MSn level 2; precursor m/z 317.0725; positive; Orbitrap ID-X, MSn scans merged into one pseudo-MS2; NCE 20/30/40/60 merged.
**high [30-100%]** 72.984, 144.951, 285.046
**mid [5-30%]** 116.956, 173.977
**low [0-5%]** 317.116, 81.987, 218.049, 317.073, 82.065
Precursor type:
[M+H]+
Major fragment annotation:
285.046 C12H14ClN2O2S+; 144.951 C5H2ClOS+; 116.956 C4H2ClS+
Assignment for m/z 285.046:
C12H14ClN2O2S+
Formula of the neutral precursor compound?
C13H17ClN2O3S
Total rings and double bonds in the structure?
6
Functional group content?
amide, methoxy, carbamate, piperidine, thiophene, aryl chloride
Any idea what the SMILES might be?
COC(=O)N1CCC(CNC(=O)c2ccc(Cl)s2)CC1
